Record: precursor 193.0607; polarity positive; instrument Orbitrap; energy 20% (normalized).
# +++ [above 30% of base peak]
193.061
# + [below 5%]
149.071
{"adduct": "[M+H]+", "formula": "C9H8N2O3", "rdbe": "7", "groups": "carboxylic acid; methoxy; pyridine; imidazole", "smiles": "COc1ccn2c(C(=O)O)cnc2c1", "name": "7-METHOXYIMIDAZO[1,2-A]PYRIDINE-3-CARBOXYLIC ACID"}
